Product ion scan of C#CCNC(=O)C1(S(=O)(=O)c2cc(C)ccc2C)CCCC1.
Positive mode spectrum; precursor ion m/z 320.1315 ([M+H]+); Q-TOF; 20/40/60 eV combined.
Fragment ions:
91.0548	712	C7H7+
95.0498	234	C6H7O+
105.0702	252	C8H9+
110.0605	107	C6H8NO+
125.0424	424	C7H9S+
133.0657	907	C9H9O+
150.0920	687	C9H12NO+
151.0218	143	C8H7OS+
153.0373	999	C8H9OS+
320.1326	113	C17H22NO3S+
